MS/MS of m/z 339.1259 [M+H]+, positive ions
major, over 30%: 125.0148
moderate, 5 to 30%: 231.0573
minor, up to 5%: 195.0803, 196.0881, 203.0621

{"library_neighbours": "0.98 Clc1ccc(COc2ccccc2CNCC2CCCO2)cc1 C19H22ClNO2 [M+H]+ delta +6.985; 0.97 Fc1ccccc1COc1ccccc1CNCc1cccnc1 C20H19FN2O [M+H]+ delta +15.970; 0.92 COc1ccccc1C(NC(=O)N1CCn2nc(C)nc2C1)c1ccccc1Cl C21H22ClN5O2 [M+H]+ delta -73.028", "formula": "C20H19ClN2O", "diagnostic_ions": "125.0148 = chlorobenzyl", "rdbe": "12", "name": "1-{2-[(2-chlorobenzyl)oxy]phenyl}-N-(pyridin-4-ylmethyl)methanamine", "smiles": "Clc1ccccc1COc1ccccc1CNCc1ccncc1", "instrument": "Orbitrap ID-X", "collision_energy": "NCE 30"}
